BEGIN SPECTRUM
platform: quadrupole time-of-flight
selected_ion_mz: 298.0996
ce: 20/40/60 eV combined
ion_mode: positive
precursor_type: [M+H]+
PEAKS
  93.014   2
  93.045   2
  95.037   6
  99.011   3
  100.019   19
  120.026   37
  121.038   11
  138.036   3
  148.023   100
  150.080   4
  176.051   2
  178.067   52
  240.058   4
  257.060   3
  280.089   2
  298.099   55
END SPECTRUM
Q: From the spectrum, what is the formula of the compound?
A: C16H12FN3O2
Q: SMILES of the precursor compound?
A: CC1CN(C(=O)c2cccc(F)c2C#N)c2cccnc2O1
